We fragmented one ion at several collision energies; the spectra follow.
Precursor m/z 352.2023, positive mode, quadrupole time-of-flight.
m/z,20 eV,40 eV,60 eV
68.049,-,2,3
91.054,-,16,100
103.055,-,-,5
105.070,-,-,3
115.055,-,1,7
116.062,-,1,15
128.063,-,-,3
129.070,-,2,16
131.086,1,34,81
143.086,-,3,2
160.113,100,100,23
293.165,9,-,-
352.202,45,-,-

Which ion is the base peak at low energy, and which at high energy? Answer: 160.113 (C11H14N+) and 91.054 (C7H7+), respectively.
ADDUCT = [M+H]+
FRAGMENTS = 160.113 C11H14N+, 131.086 C10H11+, 129.070 C10H9+, 116.062 C9H8+, 91.054 C7H7+
FORMULA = C21H25N3O2
SMILES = CNC(=O)C(NC(=O)CN1CCC(c2ccccc2)C1)c1ccccc1
